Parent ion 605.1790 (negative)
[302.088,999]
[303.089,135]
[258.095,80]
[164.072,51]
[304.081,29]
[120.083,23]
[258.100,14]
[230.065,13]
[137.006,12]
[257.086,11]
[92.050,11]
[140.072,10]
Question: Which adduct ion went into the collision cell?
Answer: [2M-H]-
Question: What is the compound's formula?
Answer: C16H17NO3S
Question: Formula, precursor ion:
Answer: C32H33N2O6S2-
Question: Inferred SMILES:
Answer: O=C(O)CCc1ccc(NC(=O)CCc2ccsc2)cc1
Question: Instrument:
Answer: Bruker timsTOF Pro 2
Question: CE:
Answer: 40 eV
Question: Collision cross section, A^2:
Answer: 234.4
